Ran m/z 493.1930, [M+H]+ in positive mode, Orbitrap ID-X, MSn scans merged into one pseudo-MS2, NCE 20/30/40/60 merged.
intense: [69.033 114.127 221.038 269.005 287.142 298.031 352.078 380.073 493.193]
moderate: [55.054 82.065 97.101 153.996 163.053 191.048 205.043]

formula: C23H32N4O4S2
groups: amide; sulfonamide; piperidine; thiophene
smiles: Cc1sc(-c2noc(C3CC3)n2)cc1S(=O)(=O)N1CCC(C(=O)NC2CCC(C)CC2)CC1
